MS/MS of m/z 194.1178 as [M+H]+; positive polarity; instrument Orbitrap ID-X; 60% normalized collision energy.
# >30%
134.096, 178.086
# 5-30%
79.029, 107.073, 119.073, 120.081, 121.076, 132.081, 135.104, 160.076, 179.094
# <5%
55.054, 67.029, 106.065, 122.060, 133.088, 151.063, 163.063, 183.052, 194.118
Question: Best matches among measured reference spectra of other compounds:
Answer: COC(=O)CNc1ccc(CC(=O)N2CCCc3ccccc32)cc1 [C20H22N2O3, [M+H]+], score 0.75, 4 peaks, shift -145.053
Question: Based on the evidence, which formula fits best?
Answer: C11H15NO2
Question: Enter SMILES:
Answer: CCc1nc(C(C)C)ccc1C(=O)O
